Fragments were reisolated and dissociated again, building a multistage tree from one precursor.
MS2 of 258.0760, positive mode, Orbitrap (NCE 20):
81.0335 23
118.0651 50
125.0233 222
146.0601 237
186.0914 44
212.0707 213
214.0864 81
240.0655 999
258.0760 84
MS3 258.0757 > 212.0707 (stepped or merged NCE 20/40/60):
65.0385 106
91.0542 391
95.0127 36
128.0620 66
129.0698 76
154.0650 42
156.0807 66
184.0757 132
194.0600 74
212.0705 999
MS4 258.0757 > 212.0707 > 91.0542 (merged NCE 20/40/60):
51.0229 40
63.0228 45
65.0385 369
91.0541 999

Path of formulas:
C14H12NO4+ -(CH2O2)-> C13H10NO2+ -(C6H3NO2)-> C7H7+
- Anyone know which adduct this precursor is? [M+H]+
- Chemical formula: C14H11NO4
- Write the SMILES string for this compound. O=C(O)c1occc1CN1C(=O)Cc2ccccc21
